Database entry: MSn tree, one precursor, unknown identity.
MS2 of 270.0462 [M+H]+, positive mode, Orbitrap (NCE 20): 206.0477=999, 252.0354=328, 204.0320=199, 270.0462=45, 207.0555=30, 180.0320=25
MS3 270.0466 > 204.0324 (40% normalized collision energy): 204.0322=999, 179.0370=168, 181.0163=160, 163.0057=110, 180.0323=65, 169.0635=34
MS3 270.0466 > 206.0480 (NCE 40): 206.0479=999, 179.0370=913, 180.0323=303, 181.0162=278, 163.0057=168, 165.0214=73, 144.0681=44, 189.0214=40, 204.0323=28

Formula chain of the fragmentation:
C11H13ClN3OS+ -(CH6OS)-> C10H7ClN3+
C11H13ClN3OS+ -(CH4OS)-> C10H9ClN3+
- What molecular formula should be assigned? C11H12ClN3OS
- Structure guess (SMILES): C[S+]([O-])CCNc1ccc2cc(Cl)cnc2n1
